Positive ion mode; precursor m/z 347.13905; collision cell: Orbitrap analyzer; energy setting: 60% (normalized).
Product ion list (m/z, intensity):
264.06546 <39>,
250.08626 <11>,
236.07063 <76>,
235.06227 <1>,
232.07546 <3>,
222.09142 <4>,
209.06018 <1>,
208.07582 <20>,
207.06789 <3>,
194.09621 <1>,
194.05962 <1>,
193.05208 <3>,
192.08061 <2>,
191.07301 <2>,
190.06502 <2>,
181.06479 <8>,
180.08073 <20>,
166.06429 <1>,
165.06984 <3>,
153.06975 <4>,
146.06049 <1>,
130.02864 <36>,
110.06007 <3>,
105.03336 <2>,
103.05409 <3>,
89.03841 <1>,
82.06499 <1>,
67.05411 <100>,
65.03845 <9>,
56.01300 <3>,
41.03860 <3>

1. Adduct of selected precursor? [M+H]+
2. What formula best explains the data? C21H18N2O3
3. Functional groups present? amide, imide, benzene ring
4. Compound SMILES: Cc1cc(N2C(=O)c3ccccc3C2=O)ccc1C(=O)N1CC=CCC1
